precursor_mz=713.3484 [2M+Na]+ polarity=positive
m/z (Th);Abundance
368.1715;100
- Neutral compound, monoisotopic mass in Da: 345.1801
- Formula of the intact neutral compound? C17H23N5O3
- Instrument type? Bruker timsTOF Pro 2
- Energy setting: stepped 20/40/60 eV
- Collision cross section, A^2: 264.2
